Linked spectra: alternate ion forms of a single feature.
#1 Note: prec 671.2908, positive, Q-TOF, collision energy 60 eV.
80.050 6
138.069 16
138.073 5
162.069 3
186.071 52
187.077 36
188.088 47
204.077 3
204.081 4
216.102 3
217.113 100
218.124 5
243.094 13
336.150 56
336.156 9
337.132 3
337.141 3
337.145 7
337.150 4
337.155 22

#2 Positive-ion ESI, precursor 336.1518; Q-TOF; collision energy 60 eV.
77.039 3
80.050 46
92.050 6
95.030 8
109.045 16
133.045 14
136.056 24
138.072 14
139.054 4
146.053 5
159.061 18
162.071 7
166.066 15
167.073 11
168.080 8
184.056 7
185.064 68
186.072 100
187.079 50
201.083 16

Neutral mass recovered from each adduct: 335.1418 from 671.2908 as [2M+H]+, 335.1445 from 336.1518 as [M+H]+.
Proposed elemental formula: C20H18FN3O
MS2 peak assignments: from the [2M+H]+ precursor, 336.150 C20H19FN3O+; 217.113 C13H14FN2+; 186.071 C12H9FN+; 138.069 C8H9FN+; 80.050 C5H6N+
Identify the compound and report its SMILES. CN(C(=O)Nc1ccccc1)C(c1ccc(F)cc1)c1cccnc1
Which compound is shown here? 3-[(4-fluorophenyl)(pyridin-3-yl)methyl]-3-methyl-1-phenylurea
